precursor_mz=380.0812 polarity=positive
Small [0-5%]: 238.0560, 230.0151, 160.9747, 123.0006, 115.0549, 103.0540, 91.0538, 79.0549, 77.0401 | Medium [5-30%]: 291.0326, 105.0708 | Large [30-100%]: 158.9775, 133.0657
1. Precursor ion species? [M+H]+
2. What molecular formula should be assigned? C19H19Cl2NO3
3. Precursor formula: C19H20Cl2NO3+
4. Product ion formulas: 230.0151 C10H10Cl2NO+, 158.9775 C7H5Cl2+, 133.0657 C9H9O+, 115.0549 C9H7+, 105.0708 C8H9+
5. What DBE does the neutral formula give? 10
6. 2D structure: O=C(C1OCCc2ccccc21)N(CCO)Cc1ccc(Cl)c(Cl)c1
7. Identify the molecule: N-[(3,4-dichlorophenyl)methyl]-N-(2-hydroxyethyl)-3,4-dihydro-1H-2-benzopyran-1-carboxamide
8. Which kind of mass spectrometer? Bruker timsTOF Pro 2
9. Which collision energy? 40 eV
10. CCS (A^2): 184.9
